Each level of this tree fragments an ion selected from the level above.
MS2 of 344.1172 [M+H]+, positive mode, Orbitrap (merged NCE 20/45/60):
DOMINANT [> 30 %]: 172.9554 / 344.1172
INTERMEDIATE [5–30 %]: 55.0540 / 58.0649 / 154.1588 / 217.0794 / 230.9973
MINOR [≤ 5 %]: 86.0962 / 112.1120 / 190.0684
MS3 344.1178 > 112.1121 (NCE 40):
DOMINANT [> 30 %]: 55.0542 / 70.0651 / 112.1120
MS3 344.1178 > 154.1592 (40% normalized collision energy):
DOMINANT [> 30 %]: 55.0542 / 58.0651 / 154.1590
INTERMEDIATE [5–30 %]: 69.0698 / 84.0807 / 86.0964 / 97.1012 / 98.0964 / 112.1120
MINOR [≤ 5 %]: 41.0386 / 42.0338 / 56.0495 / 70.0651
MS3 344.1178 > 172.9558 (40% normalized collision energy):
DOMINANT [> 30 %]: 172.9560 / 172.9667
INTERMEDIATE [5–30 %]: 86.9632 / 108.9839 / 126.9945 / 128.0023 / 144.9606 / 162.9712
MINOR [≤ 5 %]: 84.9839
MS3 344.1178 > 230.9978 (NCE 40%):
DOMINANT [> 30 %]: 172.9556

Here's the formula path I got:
C17H24Cl2NO2+ -(C10H10Cl2O2)-> C7H14N+
C17H24Cl2NO2+ -(C7H4Cl2O2)-> C10H20N+
C17H24Cl2NO2+ -(C10H21NO)-> C7H3Cl2O+
C17H24Cl2NO2+ -(C7H15N)-> C10H9Cl2O2+
Formula	C17H23Cl2NO2
Smiles	c1cc(C(=O)OC(C)CN2C(C)CCCC2C)c(Cl)cc1Cl
Name	1-(2,6-dimethylpiperidin-1-yl)propan-2-yl 2,4-dichlorobenzoate
